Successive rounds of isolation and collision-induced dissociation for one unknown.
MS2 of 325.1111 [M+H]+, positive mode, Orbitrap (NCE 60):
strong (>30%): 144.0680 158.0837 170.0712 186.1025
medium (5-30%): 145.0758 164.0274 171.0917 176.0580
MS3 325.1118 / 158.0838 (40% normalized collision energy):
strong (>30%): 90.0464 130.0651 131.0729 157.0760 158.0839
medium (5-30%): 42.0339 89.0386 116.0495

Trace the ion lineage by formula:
C17H17N4OS+, minus C7H7N2OS gives C10H10N2+
1. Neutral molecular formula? C17H16N4OS
2. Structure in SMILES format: CC(=NNC(=O)Cc1cccs1)c1ccc(-n2ccnc2)cc1
3. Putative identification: N'-{1-[4-(1H-imidazol-1-yl)phenyl]ethylidene}-2-(2-thienyl)acetohydrazide
